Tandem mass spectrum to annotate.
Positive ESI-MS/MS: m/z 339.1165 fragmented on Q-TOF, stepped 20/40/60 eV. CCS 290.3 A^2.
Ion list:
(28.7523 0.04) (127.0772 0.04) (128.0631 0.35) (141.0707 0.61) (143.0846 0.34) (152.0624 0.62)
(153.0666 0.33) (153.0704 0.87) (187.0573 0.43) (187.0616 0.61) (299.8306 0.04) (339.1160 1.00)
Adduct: [M+H]+
Neutral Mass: 338.1089
Precursor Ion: C19H19N2O2S+
Fragments: 187.0573 C12H11S+; 153.0666 C7H9N2O2+
Formula: C19H18N2O2S
Rdbe: 12
Groups: amide; benzene ring; pyridine; thiophene
Smiles: c1ccccc1CC(NC(=O)c1ccc(=O)n(C)c1)c1cccs1
